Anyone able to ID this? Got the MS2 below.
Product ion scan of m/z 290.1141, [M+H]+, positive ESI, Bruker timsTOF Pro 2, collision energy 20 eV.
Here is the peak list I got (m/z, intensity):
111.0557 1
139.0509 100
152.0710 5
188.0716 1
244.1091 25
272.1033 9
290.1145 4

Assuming [M+H]+, subtracting the adduct gives 290.1141 - 1.0073 = 289.1068 Da for the neutral.
At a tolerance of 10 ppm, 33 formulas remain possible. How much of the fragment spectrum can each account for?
C14H15N3O4 +2.0 ppm, 100%
C11H16FN3O5 -2.0 ppm, 93%
C9H16ClN7O2 +4.9 ppm, 100%
C8H16N7O3P +5.5 ppm, 83%
C11H19N3O4S -9.7 ppm, 75%
Tied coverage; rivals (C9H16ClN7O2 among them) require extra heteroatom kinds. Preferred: C14H15N3O4, +2.0 ppm, RDBE 9.
Subformula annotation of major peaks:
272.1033 C14H14N3O3+, loss of water (H2O)
244.1091 C13H14N3O2+, loss of formic acid (or H2O + CO) (CH2O2)
152.0710 C8H10NO2+, loss of C6H6N2O2
139.0509 C6H7N2O2+, loss of C8H9NO2
Fragment-to-structure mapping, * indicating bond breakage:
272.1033 *C(=O)Cc1cccc(NC(=O)CCc2nc(C)no2)c1
244.1091 *Cc1cccc(NC(=O)CCc2nc(C)no2)c1
152.0710 *Nc1cccc(CC(=O)O)c1
139.0509 *C(=O)CCc1nc(C)no1
Hence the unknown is Cc1noc(CCC(=O)Nc2cccc(CC(=O)O)c2)n1, corresponding to C14H15N3O4.
